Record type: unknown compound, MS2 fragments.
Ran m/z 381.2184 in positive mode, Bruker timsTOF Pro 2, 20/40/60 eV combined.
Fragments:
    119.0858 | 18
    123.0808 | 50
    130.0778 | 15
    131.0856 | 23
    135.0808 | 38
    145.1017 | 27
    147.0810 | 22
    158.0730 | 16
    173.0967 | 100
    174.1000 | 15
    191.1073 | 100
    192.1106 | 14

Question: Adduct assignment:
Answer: [M+H]+
Question: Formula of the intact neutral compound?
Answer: C23H28N2O3
Question: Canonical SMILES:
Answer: CC1(NC(=O)NCc2ccc(C)cc2OC2CCOC2)Cc2ccccc2C1
